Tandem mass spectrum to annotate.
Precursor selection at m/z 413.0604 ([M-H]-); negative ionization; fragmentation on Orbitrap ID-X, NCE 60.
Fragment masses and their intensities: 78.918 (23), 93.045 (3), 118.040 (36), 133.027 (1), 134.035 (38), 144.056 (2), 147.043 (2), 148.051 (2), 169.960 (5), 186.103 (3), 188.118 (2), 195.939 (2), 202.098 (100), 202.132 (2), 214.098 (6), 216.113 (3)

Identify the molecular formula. C19H19BrN4O2. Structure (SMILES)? O=C(Cn1c(=O)n(C2CCCC2)c2ncccc21)Nc1ccc(Br)cc1. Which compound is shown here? N-(4-BROMOPHENYL)-2-{3-CYCLOPENTYL-2-OXO-1H,2H,3H-IMIDAZO[4,5-B]PYRIDIN-1-YL}ACETAMIDE.
